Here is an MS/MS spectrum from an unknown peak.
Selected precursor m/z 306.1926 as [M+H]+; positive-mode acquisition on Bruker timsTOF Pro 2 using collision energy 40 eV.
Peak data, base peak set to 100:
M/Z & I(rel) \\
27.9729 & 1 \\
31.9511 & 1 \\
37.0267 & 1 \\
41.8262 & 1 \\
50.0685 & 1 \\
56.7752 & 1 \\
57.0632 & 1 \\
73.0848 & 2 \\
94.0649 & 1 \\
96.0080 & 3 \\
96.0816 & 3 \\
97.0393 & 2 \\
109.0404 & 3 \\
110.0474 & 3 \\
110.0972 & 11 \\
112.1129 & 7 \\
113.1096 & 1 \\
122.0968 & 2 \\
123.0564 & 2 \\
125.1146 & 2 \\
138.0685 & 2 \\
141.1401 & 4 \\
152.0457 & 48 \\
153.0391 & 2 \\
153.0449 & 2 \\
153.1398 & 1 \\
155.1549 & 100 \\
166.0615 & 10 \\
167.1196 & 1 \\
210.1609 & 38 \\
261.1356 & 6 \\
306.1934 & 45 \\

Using [M+H]+, the arithmetic 306.1926 - 1.0073 gives 305.1853 Da for M.
Considering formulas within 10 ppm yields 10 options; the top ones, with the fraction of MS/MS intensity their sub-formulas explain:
C15H23N5O2 +0.5 ppm, 94%
C12H24FN5O3 -3.3 ppm, 69%
C10H24ClN9 +3.3 ppm, 92%
C13H28N3O3P -4.9 ppm, 69%
Equally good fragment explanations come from C15H23N5O2 and C10H24ClN9. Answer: C15H23N5O2, with +0.5 ppm error and RDBE 7.
Product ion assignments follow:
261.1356 C13H17N4O2+, loss of C2H7N
166.0615 C7H8N3O2+, loss of C8H16N2
152.0457 C6H6N3O2+, loss of C9H18N2
141.1401 C8H17N2+, loss of C7H7N3O2
112.1129 C7H14N+, loss of C8H10N4O2
110.0972 C7H12N+, loss of C8H12N4O2
96.0816 C6H10N+, loss of C9H14N4O2
Cleaved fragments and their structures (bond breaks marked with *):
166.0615 *C(=O)NCc1nccc(OC)n1
152.0457 *Oc1ccnc(CNC(*)=O)n1
141.1401 *N1CCC2(CCN(C)C2)C1
The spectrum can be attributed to N-[(4-methoxypyrimidin-2-yl)methyl]-7-methyl-2,7-diazaspiro[4.4]nonane-2-carboxamide, C15H23N5O2, COc1ccnc(CNC(=O)N2CCC3(CCN(C)C3)C2)n1.
